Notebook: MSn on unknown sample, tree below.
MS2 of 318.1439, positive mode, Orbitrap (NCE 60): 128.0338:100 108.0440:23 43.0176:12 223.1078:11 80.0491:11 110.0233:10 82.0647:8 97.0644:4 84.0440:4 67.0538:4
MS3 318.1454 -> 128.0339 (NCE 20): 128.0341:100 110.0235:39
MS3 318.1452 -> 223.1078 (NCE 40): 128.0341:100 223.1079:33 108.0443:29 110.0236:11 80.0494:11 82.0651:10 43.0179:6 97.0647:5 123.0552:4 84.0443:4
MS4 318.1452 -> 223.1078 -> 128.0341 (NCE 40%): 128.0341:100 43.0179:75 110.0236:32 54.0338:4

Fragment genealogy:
C16H20N3O4+ -(C5H5NO)-> C11H15N2O3+
{"adduct": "[M+H]+", "formula": "C16H19N3O4", "smiles": "COC1CC(COc2cccnc2)N(C(=O)c2cc(C)on2)C1", "name": "3-{[(2S,4R)-4-methoxy-1-(5-methyl-1,2-oxazole-3-carbonyl)pyrrolidin-2-yl]methoxy}pyridine"}
